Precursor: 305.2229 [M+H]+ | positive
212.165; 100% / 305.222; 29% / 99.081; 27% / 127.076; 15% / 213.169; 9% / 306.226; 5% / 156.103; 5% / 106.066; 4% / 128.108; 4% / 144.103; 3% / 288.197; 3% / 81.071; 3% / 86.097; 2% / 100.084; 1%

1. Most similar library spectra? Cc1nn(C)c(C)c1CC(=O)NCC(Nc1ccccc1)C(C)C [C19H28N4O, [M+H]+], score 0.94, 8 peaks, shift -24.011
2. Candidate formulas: C18H28N2O2 (+1.8 ppm), C16H33O3P (-3.6 ppm), C17H33ClO2 (-4.2 ppm), C13H29ClN6 (+4.6 ppm), C11H25FN8O (+6.9 ppm); 9 CHNOPSFCl formulas within 10 ppm
3. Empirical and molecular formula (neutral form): C18H28N2O2
4. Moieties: amide, aniline nitrogen, benzene ring
5. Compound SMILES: CC(C)C(CNC(=O)C1CCOCC1C)Nc1ccccc1
6. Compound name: 3-methyl-N-[3-methyl-2-(phenylamino)butyl]oxane-4-carboxamide
7. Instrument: Bruker timsTOF Pro 2
8. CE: 20/40/60 eV combined
9. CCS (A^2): 177.2
